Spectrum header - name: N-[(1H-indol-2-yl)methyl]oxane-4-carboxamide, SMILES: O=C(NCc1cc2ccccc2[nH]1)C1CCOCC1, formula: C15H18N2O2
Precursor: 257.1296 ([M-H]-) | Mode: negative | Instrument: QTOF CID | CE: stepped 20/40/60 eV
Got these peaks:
major [>30%]: [128.071 [C6H10NO2-] / 257.130 [C15H17N2O2-]]
moderate [5-30%]: [98.062 [C5H8NO-] / 116.050 [C8H6N-] / 145.077 [C9H9N2-] / 146.064]
Ion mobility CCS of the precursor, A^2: 167.0
